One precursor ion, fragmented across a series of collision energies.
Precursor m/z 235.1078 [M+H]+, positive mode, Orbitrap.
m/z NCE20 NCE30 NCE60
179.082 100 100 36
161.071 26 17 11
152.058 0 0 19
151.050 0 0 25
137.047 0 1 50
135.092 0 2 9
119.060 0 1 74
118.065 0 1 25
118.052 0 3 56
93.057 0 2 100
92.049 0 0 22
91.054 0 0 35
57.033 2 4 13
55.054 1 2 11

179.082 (C9H11N2O2+) dominates at low energy and 93.057 (C6H7N+) at high energy.
1. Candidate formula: C12H14N2O3
2. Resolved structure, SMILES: CC1Nc2ccc(C(=O)O)cc2NC(=O)C1C
